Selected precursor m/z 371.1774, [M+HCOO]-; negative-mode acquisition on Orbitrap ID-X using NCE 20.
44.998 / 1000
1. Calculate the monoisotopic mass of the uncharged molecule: 326.1794
2. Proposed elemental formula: C20H23FN2O
3. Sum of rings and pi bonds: 10
4. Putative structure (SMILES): O=C(NCCCc1ccccc1)NCC1(c2ccc(F)cc2)CC1
